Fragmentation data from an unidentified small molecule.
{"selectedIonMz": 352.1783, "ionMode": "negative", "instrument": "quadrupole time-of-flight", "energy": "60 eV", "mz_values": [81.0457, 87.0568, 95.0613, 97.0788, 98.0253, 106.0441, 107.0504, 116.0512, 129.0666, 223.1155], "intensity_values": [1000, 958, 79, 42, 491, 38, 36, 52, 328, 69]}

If [M-H]- is correct, the neutral compound is 352.1783 + 1.0073 = 353.1856 Da.
34 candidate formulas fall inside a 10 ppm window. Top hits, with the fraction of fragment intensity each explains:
C19H23N5O2 +1.1 ppm, 100%
C16H24FN5O3 -2.1 ppm, 100%
C14H23F4N5O +4.8 ppm, 100%
C13H25F2N5O4 -5.3 ppm, 100%
C16H27N5O2S -8.4 ppm, 100%
Parsimony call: C19H23N5O2 (+1.1 ppm, RDBE 11) beats C16H24FN5O3, which covers the fragments equally but needs more heteroatom kinds.
Reading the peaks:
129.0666 C5H9N2O2-, loss of C14H13N3
116.0512 C8H6N-, loss of C11H16N4O2
98.0253 C4H4NO2-, loss of C15H18N4
95.0613 C5H7N2-, loss of C14H15N3O2
81.0457 C4H5N2-, loss of C15H17N3O2
Give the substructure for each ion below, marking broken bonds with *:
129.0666 *C(NC(C)=O)C(=O)N(*)C
116.0512 *c1c[nH]c2ccccc12
98.0253 *C(=O)C(*)NC(C)=O
95.0613 *Cc1cnn(C)c1
Confirmed: c1ccc2c(CC(NC(C)=O)C(=O)N(C)Cc3cnn(C)c3)c[nH]c2c1 (C19H23N5O2).
